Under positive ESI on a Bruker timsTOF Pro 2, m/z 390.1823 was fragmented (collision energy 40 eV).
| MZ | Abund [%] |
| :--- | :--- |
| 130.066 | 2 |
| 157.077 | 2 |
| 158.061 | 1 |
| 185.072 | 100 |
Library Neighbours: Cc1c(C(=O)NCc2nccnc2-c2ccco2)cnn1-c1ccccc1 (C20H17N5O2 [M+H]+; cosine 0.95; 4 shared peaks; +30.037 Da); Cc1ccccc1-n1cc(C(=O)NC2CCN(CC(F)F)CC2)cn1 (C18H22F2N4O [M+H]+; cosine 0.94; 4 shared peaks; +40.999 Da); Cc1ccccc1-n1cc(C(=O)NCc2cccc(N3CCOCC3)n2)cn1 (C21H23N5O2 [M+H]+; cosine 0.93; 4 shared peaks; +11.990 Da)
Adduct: [M+H]+
Candidate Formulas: C23H23N3O3 (+2.8 ppm), C17H24N7O2P (+5.4 ppm), C18H21F2N7O (-6.5 ppm); 88 CHNOPSFCl formulas within 10 ppm
Formula: C23H23N3O3
Rdbe: 14
Smiles: Cc1ccccc1-n1cc(C(=O)N2CCC(C(=O)O)(c3ccccc3)CC2)cn1
